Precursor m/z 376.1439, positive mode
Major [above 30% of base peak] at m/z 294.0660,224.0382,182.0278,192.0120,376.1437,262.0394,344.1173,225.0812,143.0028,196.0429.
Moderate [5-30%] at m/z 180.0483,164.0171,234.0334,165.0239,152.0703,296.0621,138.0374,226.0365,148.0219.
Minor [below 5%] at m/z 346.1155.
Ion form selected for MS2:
[M+H]+
Elemental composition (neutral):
C17H21N5O3S
Ring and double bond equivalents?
10
Write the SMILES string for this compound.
COC(=O)c1cccc(NC(=O)CSc2nnnn2C2CCCCC2)c1
Which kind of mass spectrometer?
Bruker timsTOF Pro 2
Which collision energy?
20 eV
CCS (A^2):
194.2
